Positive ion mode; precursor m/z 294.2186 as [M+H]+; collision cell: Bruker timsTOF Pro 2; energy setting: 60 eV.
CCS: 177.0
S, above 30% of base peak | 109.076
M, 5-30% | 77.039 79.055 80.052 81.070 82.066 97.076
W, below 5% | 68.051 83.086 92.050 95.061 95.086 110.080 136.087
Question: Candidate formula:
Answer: C16H27N3O2
Question: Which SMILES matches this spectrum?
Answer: Cc1cc(C)n(CC(=O)NC(C)(CO)C2CCCCC2)n1
Question: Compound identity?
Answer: N-(2-cyclohexyl-1-hydroxypropan-2-yl)-2-(3,5-dimethyl-1H-pyrazol-1-yl)acetamide
